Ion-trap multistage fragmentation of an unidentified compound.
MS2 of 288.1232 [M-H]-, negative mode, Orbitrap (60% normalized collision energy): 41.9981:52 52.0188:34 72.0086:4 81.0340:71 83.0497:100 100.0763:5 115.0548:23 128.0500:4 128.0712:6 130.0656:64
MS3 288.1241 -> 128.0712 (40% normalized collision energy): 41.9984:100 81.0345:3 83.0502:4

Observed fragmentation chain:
C16H18NO4- -(C10H8O2)-> C6H10NO2-
Question: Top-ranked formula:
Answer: C16H19NO4
Question: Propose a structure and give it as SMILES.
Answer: C1CCCC(C(=O)NC2(C(=O)O)CCc3ccccc32)O1
Question: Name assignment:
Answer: 1-(oxane-2-amido)-2,3-dihydro-1H-indene-1-carboxylic acid
